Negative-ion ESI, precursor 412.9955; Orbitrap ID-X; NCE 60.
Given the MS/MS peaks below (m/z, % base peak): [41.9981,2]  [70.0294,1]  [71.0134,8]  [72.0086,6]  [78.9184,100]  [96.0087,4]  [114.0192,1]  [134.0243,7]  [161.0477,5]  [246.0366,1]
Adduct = [M-H]-
Neutral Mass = 414.0027
Fragments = 161.0477 C9H7NO2-; 134.0243 C7H4NO2-; 96.0087 C4H2NO2-; 78.9184 Br-; 72.0086 C2H2NO2-; 71.0134 C3H3O2-
Diagnostic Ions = 78.9184 = bromide
Formula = C16H13BrF2N2O4
Groups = carboxylic acid; amide; primary amine; benzene ring; aryl fluoride; aryl bromide
Smiles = NC(CC(=O)Nc1ccc(Oc2cc(F)c(F)cc2Br)cc1)C(=O)O
